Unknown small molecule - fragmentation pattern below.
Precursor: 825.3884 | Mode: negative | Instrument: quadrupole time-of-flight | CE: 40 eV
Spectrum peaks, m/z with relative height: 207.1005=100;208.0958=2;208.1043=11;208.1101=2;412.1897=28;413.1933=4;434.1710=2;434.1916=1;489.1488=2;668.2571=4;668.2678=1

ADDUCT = [2M-H]-
FORMULA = C20H24FN7O2
SMILES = CC(C)C(NC(=O)NC1CCC(c2ccc(F)cc2)C1)c1nc(-c2nnc[nH]2)no1
